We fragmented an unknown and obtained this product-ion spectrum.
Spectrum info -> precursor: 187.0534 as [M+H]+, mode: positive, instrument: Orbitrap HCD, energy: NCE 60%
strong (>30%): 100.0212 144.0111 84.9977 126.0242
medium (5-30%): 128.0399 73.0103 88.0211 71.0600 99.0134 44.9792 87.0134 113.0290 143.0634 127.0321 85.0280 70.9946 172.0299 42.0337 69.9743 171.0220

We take [M+H]+, so the intact neutral weighs 187.0534 - 1.0073 = 186.0461 Da.
5 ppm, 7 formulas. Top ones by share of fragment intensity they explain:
C7H10N2O2S -0.9 ppm, 100%
C6H12ClFO3 +1.2 ppm, 12%
C5H4F2N6 -2.3 ppm, 21%
Fragment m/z 100.0212 (C4H6NS+) is derivable from C7H10N2O2S only; C5H4F2N6 lacks the atoms for it.
The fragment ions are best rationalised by C7H10N2O2S (delta -0.9 ppm, RDBE 4).
Fragment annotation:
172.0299 C6H8N2O2S+, loss of a methyl radical (CH3)
144.0111 C5H6NO2S+, loss of C2H5N
143.0634 C6H11N2S+, loss of carbon dioxide (CO2)
128.0399 C5H8N2S+, loss of C2H3O2
127.0321 C5H7N2S+, loss of C2H4O2
126.0242 C5H6N2S+, loss of C2H5O2
100.0212 C4H6NS+, loss of C3H5NO2
99.0134 C4H5NS+, loss of C3H6NO2
84.9977 C3H3NS+, loss of C4H8NO2
Substructures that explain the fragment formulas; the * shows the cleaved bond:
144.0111 *c1nc(C)c(C(=O)O)s1
143.0634 *c1sc(N(C)C)nc1C
100.0212 *c1nc(C)c(*)s1
99.0134 *c1nc(C)c(*)s1
Candidate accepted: Cc1nc(N(C)C)sc1C(=O)O, C7H10N2O2S.
